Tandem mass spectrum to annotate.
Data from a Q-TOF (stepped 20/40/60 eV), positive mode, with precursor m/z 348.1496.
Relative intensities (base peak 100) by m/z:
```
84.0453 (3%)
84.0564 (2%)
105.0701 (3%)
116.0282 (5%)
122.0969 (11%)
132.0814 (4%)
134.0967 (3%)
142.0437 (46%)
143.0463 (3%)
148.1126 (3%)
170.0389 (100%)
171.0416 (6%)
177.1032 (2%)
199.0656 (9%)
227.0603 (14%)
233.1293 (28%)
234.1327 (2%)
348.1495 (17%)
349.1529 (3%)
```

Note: [M+H]+ assumed; M = 348.1496 - 1.0073 = 347.1423 Da.
Of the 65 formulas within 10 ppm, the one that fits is C16H21N5O2S (+2.1 ppm, RDBE 9).
The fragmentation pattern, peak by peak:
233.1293 C13H17N2O2+, loss of C3H5N3S
199.0656 C7H11N4OS+, loss of C9H11NO
170.0389 C6H8N3OS+, loss of C10H14N2O
142.0437 C5H8N3S+, loss of C11H14N2O2
132.0814 C9H10N+, loss of C7H12N4O2S
122.0969 C8H12N+, loss of C8H10N4O2S
116.0282 C3H6N3S+, loss of C13H16N2O2
Possible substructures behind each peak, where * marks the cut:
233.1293 *C(C)C(=O)NCC(=O)Nc1c(C)cccc1C
199.0656 *CNC(=O)C(C)Sc1nncn1C
170.0389 *C(=O)C(C)Sc1nncn1C
142.0437 *C(C)Sc1nncn1C
This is N-{[(2,6-dimethylphenyl)carbamoyl]methyl}-2-[(4-methyl-4H-1,2,4-triazol-3-yl)sulfanyl]propanamide (C16H21N5O2S): Cc1cccc(C)c1NC(=O)CNC(=O)C(C)Sc1nncn1C
